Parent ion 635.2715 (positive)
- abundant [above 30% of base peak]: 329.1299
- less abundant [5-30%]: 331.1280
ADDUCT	[2M+Na]+
FORMULA	C16H22N2O2S
INSTRUMENT	Bruker timsTOF Pro 2
COLLISION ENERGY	40 eV
CCS	250.6
